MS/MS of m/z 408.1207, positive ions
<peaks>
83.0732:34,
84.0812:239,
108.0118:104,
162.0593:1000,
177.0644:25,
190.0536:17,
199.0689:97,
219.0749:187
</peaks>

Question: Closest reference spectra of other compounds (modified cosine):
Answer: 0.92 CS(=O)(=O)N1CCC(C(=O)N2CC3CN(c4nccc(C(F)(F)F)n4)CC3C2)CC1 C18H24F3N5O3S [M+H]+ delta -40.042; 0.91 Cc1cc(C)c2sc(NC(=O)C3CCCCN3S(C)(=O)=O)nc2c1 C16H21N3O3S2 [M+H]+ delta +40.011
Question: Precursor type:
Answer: [M+H]+
Question: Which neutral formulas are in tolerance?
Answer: C13H21F4N3O5S (-0.9 ppm), C16H20F3N3O4S (+1.9 ppm), C19H17ClF3N5 (+2.4 ppm), C18H18F5NO4 (-5.3 ppm), C13H22ClF4N5OS (-8.7 ppm); 170 CHNOPSFCl formulas within 10 ppm
Question: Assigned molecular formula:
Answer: C16H20F3N3O4S
Question: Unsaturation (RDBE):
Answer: 7
Question: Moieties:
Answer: amide, sulfonamide, benzene ring, piperidine, trifluoromethyl
Question: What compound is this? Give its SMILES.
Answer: N1(S(C)(=O)=O)CCCC(C(=O)Nc2ccc(NC(C)=O)cc2C(F)(F)F)C1
Question: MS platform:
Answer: Bruker timsTOF Pro 2
Question: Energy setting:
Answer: 40 eV
Question: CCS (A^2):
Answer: 188.2
